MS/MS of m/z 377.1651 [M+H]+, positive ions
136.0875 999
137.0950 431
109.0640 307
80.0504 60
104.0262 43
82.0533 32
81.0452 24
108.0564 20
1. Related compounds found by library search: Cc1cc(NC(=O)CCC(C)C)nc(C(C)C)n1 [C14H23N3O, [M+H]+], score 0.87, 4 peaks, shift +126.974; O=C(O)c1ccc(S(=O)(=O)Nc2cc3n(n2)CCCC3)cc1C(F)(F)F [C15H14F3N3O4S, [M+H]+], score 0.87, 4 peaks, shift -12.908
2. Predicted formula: C18H24N4O3S
3. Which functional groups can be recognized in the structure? amide; sulfonamide; benzene ring; pyrazole
4. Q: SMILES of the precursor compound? CCN(CC)C(=O)c1ccc(S(=O)(=O)Nc2cc3n(n2)CCCC3)cc1
5. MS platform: Bruker timsTOF Pro 2
6. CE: 60 eV
7. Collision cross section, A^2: 199.2
